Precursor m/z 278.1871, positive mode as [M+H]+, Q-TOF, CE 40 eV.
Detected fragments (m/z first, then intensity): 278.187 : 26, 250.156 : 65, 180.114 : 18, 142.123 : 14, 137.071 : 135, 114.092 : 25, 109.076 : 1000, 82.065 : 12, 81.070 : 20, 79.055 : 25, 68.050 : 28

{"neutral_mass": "277.1790", "neutral_losses": "C2H4 (ethylene) to 250.156", "formula": "C15H23N3O2", "groups": "amide; morpholine; pyrazole", "smiles": "Cc1nn(C)cc1CC(=O)N1CCOCC1C1CCC1"}
